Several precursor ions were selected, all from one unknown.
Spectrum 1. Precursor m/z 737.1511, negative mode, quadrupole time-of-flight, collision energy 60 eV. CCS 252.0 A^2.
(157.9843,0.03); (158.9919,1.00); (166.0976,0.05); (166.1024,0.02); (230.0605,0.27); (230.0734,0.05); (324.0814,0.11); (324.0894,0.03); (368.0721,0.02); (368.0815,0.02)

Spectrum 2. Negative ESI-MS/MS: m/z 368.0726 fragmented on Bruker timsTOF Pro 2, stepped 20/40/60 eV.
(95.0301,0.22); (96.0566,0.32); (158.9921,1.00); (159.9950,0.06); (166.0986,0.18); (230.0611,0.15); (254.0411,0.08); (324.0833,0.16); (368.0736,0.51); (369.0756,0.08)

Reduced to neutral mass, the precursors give 369.0792 from 737.1511 as [2M-H]-; 369.0799 from 368.0726 as [M-H]-.
formula	C15H16FN3O5S
fragments	from the [2M-H]- precursor, 230.0605 C8H12N3O3S-; 166.0976 C8H12N3O-; 158.9919 C6H4FO2S-
smiles	Cc1c(NS(=O)(=O)c2cc(F)cc(C(=O)O)c2)cnn1C1CCOC1
